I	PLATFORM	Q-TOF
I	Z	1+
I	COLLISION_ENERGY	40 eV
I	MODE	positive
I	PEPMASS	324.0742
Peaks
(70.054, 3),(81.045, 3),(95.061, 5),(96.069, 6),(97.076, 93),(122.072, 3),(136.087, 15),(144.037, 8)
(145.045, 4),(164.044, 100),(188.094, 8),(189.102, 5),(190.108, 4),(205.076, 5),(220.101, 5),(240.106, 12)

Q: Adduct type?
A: [M+H]+
Q: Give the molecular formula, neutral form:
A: C10H12F3N5O2S
Q: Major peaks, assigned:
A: 164.044 C5H5F3N3+; 144.037 C5H4F2N3+; 97.076 C5H9N2+
Q: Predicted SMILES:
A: Cc1cnn(C)c1S(=O)(=O)Nc1cn(C)nc1C(F)(F)F
